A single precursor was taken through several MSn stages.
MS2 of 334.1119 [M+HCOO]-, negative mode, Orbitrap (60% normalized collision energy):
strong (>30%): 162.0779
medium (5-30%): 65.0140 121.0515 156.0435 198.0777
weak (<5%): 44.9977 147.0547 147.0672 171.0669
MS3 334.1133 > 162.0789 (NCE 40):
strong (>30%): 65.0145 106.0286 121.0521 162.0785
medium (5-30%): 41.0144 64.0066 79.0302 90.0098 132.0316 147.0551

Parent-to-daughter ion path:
C12H15F3N5O3- -(C5H7F3O3)-> C7H8N5-
{"formula": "C11H14F3N5O", "smiles": "Cc1nc(NC(CO)CC(F)(F)F)c2cnn(C)c2n1"}
